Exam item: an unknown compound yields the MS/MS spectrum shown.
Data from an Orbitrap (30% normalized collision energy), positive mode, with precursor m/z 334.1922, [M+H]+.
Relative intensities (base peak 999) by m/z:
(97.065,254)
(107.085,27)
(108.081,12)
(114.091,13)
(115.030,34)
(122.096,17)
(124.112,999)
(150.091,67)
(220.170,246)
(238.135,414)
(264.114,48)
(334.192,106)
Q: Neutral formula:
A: C18H24FN3O2
Q: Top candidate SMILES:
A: CC1(C)CC1C(=O)N1CC2CCCC2(COc2ncc(F)cn2)C1
